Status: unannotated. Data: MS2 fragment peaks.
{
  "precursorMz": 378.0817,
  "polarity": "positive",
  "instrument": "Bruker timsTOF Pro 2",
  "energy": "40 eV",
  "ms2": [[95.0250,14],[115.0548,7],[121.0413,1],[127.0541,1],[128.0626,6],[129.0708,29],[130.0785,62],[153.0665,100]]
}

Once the [M+H]+ adduct is accounted for, M = 378.0817 - 1.0073 = 377.0744 Da.
The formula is C17H20BrN3O2 (+1.4 ppm, RDBE 9).
Main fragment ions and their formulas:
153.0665 C7H9N2O2+, loss of C10H12BrN
130.0785 C10H10+, loss of C7H11BrN3O2
129.0708 C10H9+, loss of C7H12BrN3O2
115.0548 C9H7+, loss of C8H14BrN3O2
95.0250 C4H3N2O+, loss of C13H18BrNO
Fragment-to-structure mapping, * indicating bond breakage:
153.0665 *C(=O)c1ccn(CCOC)n1
130.0785 *c1ccc(C2CC(*)C2)cc1
129.0708 *c1ccc(C2CC(*)C2)cc1
95.0250 *C(=O)c1ccn(*)n1
Output: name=1-(2-methoxyethyl)-N-[(1r,3r)-3-(4-bromophenyl)cyclobutyl]-1H-pyrazole-3-carboxamide; formula=C17H20BrN3O2; smiles=COCCn1ccc(C(=O)NC2CC(c3ccc(Br)cc3)C2)n1
